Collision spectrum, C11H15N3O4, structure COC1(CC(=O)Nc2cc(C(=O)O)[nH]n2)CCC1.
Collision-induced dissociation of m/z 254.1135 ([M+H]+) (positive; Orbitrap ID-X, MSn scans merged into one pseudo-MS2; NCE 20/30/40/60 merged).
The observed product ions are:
Mz:222.087 y:100
Mz:95.049 y:37
Mz:204.077 y:35
Mz:154.025 y:27
Mz:67.018 y:18
Mz:81.008 y:17
Mz:67.054 y:16
Mz:136.014 y:13
Mz:85.065 y:11
Mz:128.045 y:10
Mz:110.035 y:8
Mz:194.056 y:5
Mz:55.029 y:5
Mz:127.075 y:4
Mz:176.046 y:3
Mz:65.039 y:3
